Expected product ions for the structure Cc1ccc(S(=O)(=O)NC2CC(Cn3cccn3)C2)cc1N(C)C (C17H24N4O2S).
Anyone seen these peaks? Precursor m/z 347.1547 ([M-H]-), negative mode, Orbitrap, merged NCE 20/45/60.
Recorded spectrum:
mz_array = { 63.9619, 64.9697, 67.0296, 105.9962, 118.0656, 175.1232, 182.0274, 198.0586, 223.0538, 224.0616, 239.0852, 347.1542 };
intensity_array = { 34, 15, 4, 3, 2, 4, 6, 10, 5, 4, 54, 100 };
label = ["O2S-", "HO2S-", "C3H3N2-", "C2H4NO2S-", "C8H8N-", "", "C8H8NO2S-", "C9H12NO2S-", "C10H11N2O2S-", "C10H12N2O2S-", "C11H15N2O2S-", "C17H23N4O2S-"]
